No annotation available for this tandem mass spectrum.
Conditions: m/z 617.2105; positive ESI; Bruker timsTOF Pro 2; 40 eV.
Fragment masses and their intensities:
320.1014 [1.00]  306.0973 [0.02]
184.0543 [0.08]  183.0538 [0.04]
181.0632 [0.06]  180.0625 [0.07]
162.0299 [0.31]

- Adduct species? [2M+Na]+
- What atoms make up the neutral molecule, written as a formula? C16H15N3O3
- Which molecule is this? N-{2-[5-(2,5-dimethylfuran-3-yl)-1,2,4-oxadiazol-3-yl]phenyl}acetamide
- Enter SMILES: CC(=O)Nc1ccccc1-c1noc(-c2cc(C)oc2C)n1
